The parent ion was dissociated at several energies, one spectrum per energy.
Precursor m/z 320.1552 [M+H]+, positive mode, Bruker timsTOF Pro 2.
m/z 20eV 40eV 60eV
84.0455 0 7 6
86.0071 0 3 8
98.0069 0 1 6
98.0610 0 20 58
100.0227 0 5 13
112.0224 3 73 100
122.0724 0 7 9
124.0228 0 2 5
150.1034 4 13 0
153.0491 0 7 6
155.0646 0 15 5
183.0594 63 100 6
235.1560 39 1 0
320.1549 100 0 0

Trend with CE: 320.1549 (C15H22N5OS+) dominant early, 112.0224 (C5H6NS+) dominant late.
Interpreted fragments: 235.1560 C12H19N4O+, 183.0594 C8H11N2OS+, 155.0646 C7H11N2S+, 150.1034 C8H12N3+, 112.0224 C5H6NS+, 100.0227 C4H6NS+, 98.0610 C5H8NO+
What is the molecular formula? C15H21N5OS
Translate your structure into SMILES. c1csc(C2CN(Cc3nnc(C4CCC4)n3C)CCO2)n1
